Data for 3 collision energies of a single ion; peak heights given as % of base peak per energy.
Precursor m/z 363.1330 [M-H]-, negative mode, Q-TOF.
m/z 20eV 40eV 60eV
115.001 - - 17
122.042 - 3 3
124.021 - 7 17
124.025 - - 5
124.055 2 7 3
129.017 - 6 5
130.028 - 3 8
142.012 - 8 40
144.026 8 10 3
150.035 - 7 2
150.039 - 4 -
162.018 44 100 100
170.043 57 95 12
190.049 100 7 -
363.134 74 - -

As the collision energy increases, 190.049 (C8H7F3NO-) gives way to 162.018 (C6H3F3NO-) as the dominant ion.
Question: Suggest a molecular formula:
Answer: C19H19F3N2O2
Question: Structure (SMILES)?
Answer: CC(C(=O)NC1CCCc2ccccc21)n1cc(C(F)(F)F)ccc1=O
